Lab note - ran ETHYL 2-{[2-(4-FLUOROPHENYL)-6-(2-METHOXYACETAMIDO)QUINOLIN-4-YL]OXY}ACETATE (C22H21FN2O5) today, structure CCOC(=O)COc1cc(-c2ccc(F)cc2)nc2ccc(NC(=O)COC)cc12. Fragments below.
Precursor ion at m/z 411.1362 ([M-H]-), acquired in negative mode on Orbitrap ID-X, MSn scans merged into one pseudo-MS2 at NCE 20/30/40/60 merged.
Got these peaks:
strong (>30%): 279.0574 [C16H8FN2O2-]
medium (5-30%): 208.0566 [C14H7FN-] 41.9984 [CNO-]
weak (<5%): 411.1375 [C22H20FN2O5-] 324.0919 [C18H13FN2O3-] 293.0732 [C17H10FN2O2-] 251.0625 [C15H8FN2O-] 250.0546 [C15H7FN2O-] 128.0504
